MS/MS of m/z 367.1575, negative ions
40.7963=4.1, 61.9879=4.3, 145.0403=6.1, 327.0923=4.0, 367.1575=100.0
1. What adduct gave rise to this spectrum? [M-H]-
2. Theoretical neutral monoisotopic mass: 368.1649
3. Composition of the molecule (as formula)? C20H21FN4O2
4. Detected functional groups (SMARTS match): amide; benzene ring; piperidine; furan; aryl fluoride
5. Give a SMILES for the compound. c1(C2CCCN(C(=O)c3oc4ccc(F)cc4c3C)C2)n[nH]c(C2CC2)n1
6. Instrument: Orbitrap ID-X
7. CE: NCE 20%
